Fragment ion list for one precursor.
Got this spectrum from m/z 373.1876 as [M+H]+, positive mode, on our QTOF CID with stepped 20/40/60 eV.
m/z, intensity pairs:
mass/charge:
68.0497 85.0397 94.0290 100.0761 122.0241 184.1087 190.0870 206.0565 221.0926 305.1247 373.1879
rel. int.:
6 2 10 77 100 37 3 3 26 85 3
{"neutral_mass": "372.1798", "formula": "C19H24N4O4", "rdbe": "10", "groups": "amide; methoxy; pyridine; pyrrolidine", "smiles": "COC1CC(c2nnc(C)o2)N(C(=O)c2ccc(OC3CCCC3)nc2)C1"}
